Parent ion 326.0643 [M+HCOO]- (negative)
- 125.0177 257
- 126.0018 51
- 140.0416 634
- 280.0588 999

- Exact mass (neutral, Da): 281.0657
- Possible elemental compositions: C12H15N3OS2 (+1.6 ppm), C9H11ClF3N5 (+2.1 ppm), C9H16FN3O2S2 (-2.5 ppm), C8H16Cl2F3N3 (-4.4 ppm), C6H11F4N3O5 (+9.3 ppm); 42 CHNOPSFCl formulas within 10 ppm
- Which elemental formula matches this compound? C12H15N3OS2
- Observed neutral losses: CH2O2 (formic acid from the adduct) to 280.0588
- Equivalents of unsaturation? 7
- Library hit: 5-({[5-(propan-2-yl)-1,3-thiazol-2-yl]amino}methyl)thiophene-3-carboxamide
- Tentative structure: C(Nc1ncc(C(C)C)s1)c1cc(C(N)=O)cs1
- MS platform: Bruker timsTOF Pro 2
- Which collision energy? 20/40/60 eV combined
- Collision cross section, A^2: 177.6
